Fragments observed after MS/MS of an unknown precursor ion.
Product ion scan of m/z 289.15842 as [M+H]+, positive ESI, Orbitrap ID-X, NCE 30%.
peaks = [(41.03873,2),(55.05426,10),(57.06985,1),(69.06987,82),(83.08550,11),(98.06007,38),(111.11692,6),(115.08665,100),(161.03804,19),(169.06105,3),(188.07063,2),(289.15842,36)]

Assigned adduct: [M+H]+. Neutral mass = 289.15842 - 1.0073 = 288.1511 Da.
Taking C13H24N2O3S from the 9 candidates at 5 ppm (+1.3 ppm error, RDBE 3).
How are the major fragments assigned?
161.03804 C5H9N2O2S+, loss of C8H16O
115.08665 C5H11N2O+, loss of C8H14O2S
98.06007 C5H8NO+, loss of C8H17NO2S
83.08550 C6H11+, loss of C7H14N2O3S
69.06987 C5H9+, loss of C8H16N2O3S
Substructure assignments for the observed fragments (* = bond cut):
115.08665 *NCC1CNC(=O)C1
98.06007 *CC1CNC(=O)C1
83.08550 *C1CCCCC1
69.06987 *CCCCC*
The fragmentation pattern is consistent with O=C1CC(CNS(=O)(=O)CCC2CCCCC2)CN1, formula C13H24N2O3S.
